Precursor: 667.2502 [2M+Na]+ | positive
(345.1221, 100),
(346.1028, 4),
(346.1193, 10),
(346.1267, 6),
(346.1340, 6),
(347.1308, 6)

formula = C19H18N2O3
fragments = 345.1221 C19H18N2NaO3+
instrument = Bruker timsTOF Pro 2
collision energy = 40 eV
ccs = 255.4
